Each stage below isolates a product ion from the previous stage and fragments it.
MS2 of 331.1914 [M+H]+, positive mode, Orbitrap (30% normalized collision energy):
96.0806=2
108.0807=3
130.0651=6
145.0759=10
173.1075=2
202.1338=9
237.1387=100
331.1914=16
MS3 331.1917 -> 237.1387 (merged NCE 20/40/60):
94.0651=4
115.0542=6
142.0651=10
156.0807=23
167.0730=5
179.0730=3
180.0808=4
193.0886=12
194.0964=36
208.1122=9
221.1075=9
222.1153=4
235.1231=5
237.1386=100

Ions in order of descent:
C21H23N4+ -(C5H6N2)-> C16H17N2+
Question: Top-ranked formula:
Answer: C21H22N4
Question: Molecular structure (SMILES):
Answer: c1ccc(N2CC3CCN(Cc4ccnc5ccccc45)C3C2)nc1
